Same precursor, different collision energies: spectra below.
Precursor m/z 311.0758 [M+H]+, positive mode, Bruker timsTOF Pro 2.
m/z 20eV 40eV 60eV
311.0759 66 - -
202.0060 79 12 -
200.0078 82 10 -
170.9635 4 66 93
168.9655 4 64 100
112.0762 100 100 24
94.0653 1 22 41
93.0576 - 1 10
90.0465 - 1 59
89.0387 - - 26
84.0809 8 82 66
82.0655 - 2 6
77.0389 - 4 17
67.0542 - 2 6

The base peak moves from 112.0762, C6H10NO+, at the lowest energy to 168.9655, C7H6Br+, at the highest.
1. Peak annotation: 200.0078 C8H11BrN+, 168.9655 C7H6Br+, 112.0762 C6H10NO+, 94.0653 C6H8N+, 93.0576 C6H7N+, 90.0465 C7H6+, 89.0387 C7H5+, 84.0809 C5H10N+
2. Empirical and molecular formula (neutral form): C14H19BrN2O
3. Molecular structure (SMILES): CN(Cc1ccccc1Br)C(=O)C1CCNCC1
